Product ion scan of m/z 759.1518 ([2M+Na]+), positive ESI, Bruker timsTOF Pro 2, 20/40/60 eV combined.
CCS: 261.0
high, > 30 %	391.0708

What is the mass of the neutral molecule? 368.0806
Identify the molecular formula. C17H15F3N2O2S
